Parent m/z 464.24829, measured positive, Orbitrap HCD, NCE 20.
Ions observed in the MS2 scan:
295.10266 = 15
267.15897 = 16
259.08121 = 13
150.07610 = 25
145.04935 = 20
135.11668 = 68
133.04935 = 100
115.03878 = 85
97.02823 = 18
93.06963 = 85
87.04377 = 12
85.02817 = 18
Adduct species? [M+NH4]+
Give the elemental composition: C21H34O10
Give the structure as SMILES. CC1(C)C2CC=C(COC3OC(COC4OCC(O)(CO)C4O)C(O)C(O)C3O)C1C2
